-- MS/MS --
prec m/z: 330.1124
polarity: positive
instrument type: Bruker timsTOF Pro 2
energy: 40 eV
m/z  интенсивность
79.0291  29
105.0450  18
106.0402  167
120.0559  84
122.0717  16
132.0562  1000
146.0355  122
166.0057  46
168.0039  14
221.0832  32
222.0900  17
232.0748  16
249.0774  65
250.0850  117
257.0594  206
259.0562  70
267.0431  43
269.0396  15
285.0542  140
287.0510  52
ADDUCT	[M+H]+
NEUTRAL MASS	329.1043
PRECURSOR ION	C16H17ClN5O+
FRAGMENTS	285.0542 C14H10ClN4O+; 257.0594 C13H10ClN4+; 132.0562 C7H6N3+
NEUTRAL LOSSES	C2H7N (dimethylamine or ethylamine) to 285.0542
FORMULA	C16H16ClN5O
RDBE	11
GROUPS	amide, aniline nitrogen, benzene ring, imidazole, pyrimidine, aryl chloride
SMILES	CCNC(=O)c1cc(Cl)ccc1NCc1cn2cccnc2n1
NAME	5-chloro-N-ethyl-2-[({imidazo[1,2-a]pyrimidin-2-yl}methyl)amino]benzamide
